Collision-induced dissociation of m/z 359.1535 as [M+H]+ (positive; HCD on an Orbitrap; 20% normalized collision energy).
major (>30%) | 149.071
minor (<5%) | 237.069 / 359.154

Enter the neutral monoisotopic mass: 358.1463
Which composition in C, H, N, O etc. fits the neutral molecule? C18H22N4O2S
Connectivity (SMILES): O=C(Cc1ccsc1)N1CCN(C(=O)c2cnn3c2CCCC3)CC1
